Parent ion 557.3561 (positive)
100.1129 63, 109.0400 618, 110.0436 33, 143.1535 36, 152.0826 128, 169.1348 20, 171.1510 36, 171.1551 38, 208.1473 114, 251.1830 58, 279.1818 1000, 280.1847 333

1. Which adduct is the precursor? [2M+H]+
2. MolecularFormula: C14H22N4O2
3. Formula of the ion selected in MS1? C28H45N8O4+
4. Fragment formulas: 279.1818 C14H23N4O2+, 152.0826 C7H10N3O+, 143.1535 C8H19N2+, 109.0400 C5H5N2O+, 100.1129 C6H14N+
5. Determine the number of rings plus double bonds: 6
6. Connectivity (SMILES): Cc1[nH]ncc1C(=O)N1CCN(CC(C)C)C(=O)C1C
7. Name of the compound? 3-methyl-4-(5-methyl-1H-pyrazole-4-carbonyl)-1-(2-methylpropyl)piperazin-2-one
8. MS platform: Bruker timsTOF Pro 2
9. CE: stepped 20/40/60 eV
10. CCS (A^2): 231.3
